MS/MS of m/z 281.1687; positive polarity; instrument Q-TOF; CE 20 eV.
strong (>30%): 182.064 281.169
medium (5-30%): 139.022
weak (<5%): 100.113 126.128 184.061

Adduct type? [M+H]+
Predicted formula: C15H24N2OS
Proposed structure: Cc1cc(C(=O)NCCN2CCCC(C)C2)c(C)s1
Which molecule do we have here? 2,5-dimethyl-N-[2-(3-methylpiperidin-1-yl)ethyl]thiophene-3-carboxamide
